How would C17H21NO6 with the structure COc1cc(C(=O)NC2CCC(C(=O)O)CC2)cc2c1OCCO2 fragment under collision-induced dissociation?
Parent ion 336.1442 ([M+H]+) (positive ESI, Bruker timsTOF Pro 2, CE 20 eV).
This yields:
{"mass_to_charge": [167.071, 193.050, 210.076, 336.144], "y": [104, 999, 56, 731]}
Ion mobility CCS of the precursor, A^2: 181.0
